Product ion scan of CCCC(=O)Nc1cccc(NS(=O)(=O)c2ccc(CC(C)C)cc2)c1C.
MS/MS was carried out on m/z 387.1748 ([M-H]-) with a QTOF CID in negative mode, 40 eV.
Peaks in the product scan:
{"mz_array": [197.064, 387.174, 133.102, 190.111, 147.056, 149.097, 344.119, 181.033],
 "intensity_array": [100, 45, 23, 6, 5, 4, 3, 3],
 "assignment": ["C10H13O2S-", "C21H27N2O3S-", "C10H13-", "C11H14N2O-", "C8H7N2O-", "", "C18H20N2O3S-", "C9H9O2S-"]}
Collision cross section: 200.2
